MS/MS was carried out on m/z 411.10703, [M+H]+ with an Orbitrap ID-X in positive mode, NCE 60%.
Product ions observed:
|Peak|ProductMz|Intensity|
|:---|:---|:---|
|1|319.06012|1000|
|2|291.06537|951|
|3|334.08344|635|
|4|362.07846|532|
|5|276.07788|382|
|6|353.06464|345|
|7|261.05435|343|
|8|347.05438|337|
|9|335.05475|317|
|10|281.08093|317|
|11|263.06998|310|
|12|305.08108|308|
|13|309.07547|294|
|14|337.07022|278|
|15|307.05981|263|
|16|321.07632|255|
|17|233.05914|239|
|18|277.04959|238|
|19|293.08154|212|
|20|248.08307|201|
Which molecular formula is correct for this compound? C22H18O8
NP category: Shikimates and Phenylpropanoids > Lignans > Arylnaphthalene and aryltetralin lignans
Putative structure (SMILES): COc1cc(-c2c3c(c(O)c4cc5c(cc24)OCO5)COC3=O)cc(OC)c1OC
Record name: Dehydropodophyllotoxin
Has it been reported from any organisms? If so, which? Hernandia ovigera, Hernandia guianensis, Condea verticillata, among others
